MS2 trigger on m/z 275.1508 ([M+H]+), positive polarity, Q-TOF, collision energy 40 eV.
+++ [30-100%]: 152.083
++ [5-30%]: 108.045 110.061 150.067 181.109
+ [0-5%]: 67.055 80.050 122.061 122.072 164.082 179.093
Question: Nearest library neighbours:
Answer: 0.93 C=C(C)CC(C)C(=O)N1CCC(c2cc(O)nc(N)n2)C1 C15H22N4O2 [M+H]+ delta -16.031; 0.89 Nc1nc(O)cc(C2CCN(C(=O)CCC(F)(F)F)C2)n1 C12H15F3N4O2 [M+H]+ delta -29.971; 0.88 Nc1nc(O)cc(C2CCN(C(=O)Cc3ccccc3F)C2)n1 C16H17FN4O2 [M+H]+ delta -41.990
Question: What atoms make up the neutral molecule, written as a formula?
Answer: C14H18N4O2
Question: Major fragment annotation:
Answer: 181.109 C8H13N4O+; 152.083 C7H10N3O+; 150.067 C7H8N3O+; 110.061 C6H8NO+; 108.045 C6H6NO+
Question: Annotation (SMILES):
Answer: Nc1nc(O)cc(C2CCN(C(=O)C3CC=CC3)C2)n1
